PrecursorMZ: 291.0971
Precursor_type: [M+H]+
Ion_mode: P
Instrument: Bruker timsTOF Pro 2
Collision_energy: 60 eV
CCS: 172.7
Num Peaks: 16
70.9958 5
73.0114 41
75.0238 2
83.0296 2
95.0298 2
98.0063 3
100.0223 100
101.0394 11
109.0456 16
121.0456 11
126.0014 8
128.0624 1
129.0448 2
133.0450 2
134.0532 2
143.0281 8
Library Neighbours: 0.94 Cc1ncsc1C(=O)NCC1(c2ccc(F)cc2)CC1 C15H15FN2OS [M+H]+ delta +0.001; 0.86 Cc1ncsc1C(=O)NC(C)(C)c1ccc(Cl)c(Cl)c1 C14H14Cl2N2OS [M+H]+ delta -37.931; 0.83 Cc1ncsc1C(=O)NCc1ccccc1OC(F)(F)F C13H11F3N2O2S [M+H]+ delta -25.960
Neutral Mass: 290.0889
Candidate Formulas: C10H18F3O4P (+1.2 ppm), C15H15FN2OS (+3.1 ppm), C8H19ClN2O7 (+6.0 ppm), C17H13F3O (-7.0 ppm), C8H16F2N2O7 (-9.4 ppm); 44 CHNOPSFCl formulas within 10 ppm
Formula: C15H15FN2OS
Fragments: 126.0014 C5H4NOS+; 121.0456 C8H6F+; 109.0456 C7H6F+
Diagnostic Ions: 109.0456 = fluorobenzyl
Smiles: Cc1ncsc1C(=O)NC1(c2ccc(F)cc2)CCC1
